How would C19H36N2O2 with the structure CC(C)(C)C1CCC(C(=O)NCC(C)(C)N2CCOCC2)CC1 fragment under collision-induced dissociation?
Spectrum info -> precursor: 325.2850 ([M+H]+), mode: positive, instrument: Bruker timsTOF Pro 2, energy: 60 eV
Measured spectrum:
S (> 30 %): 72.081 [C4H10N+],83.086 [C6H11+],88.076 [C4H10NO+]
M (5–30 %): 69.070 [C5H9+],70.066 [C4H8N+],81.070 [C6H9+],97.102 [C7H13+]
W (≤ 5 %): 79.055 [C6H7+],142.123 [C8H16NO+]
CCS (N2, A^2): 183.4
